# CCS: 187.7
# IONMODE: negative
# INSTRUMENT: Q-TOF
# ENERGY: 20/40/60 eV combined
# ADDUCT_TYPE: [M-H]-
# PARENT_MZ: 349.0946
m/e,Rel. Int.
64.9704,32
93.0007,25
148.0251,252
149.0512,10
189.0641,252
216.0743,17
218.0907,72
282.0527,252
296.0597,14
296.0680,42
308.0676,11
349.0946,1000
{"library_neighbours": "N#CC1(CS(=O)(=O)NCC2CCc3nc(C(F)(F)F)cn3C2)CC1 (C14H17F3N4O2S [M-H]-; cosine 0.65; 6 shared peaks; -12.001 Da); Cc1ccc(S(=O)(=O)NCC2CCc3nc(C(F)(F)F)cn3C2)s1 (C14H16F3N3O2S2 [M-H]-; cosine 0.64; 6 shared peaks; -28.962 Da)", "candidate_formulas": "C18H20ClFN2S (-0.3 ppm), C13H17F3N4O2S (-1.6 ppm), C13H23ClN4OS2 (+4.8 ppm), C11H19FN6O2S2 (+6.8 ppm), C10H15FN6O7 (+9.3 ppm); 104 CHNOPSFCl formulas within 10 ppm", "formula": "C13H17F3N4O2S", "smiles": "N#CCCCS(=O)(=O)NCC1CCc2nc(C(F)(F)F)cn2C1"}
